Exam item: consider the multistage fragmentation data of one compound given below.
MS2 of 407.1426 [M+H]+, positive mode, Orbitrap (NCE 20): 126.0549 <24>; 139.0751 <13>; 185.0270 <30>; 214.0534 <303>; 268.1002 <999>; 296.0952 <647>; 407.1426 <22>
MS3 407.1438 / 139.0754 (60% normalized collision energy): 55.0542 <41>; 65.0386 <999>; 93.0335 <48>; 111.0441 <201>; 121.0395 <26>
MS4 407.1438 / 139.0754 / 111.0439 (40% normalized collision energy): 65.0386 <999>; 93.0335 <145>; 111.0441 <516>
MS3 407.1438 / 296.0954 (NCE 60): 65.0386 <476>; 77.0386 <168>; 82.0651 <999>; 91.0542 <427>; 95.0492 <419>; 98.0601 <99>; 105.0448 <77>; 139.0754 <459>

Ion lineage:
C20H24FN2O4S+, minus C6H6FN gives C14H18NO4S+
Formula: C20H23FN2O4S
Smiles: CCOc1cccc(S(=O)(=O)N2CCC(C(=O)Nc3ccc(F)cc3)CC2)c1
